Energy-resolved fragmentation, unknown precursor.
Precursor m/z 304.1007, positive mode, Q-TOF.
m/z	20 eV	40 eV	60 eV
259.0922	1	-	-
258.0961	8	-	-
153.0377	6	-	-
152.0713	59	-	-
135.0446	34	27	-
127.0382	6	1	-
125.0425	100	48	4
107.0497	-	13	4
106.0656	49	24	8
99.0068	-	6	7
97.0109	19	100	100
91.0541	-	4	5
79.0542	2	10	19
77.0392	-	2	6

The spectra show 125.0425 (C7H9S+) as the strongest signal at low energy, with 97.0109 (C5H5S+) taking its place at high energy.
{"adduct": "[M+H]+", "fragments": "152.0713 C8H10NO2+; 135.0446 C8H7O2+; 125.0425 C7H9S+; 107.0497 C7H7O+; 106.0656 C7H8N+; 97.0109 C5H5S+; 79.0542 C6H7+", "formula": "C16H17NO3S", "smiles": "c1ccccc1C(NC(=O)C(C)Cc1cccs1)C(=O)O"}
